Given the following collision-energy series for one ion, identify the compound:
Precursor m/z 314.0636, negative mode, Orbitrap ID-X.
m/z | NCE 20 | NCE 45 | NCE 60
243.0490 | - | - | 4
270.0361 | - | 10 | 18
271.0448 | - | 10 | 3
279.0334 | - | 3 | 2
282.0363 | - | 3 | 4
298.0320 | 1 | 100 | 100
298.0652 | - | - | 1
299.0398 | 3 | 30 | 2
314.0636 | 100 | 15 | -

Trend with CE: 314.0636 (C17H10F2NO3-) dominant early, 298.0320 (C16H6F2NO3-) dominant late.
Question: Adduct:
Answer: [M-H]-
Question: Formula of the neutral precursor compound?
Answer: C17H11F2NO3
Question: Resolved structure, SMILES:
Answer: COc1ccc(C(=O)c2c[nH]c3cc(F)c(F)cc3c2=O)cc1
Question: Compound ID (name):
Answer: 6,7-difluoro-3-(4-methoxybenzoyl)-1,4-dihydroquinolin-4-one
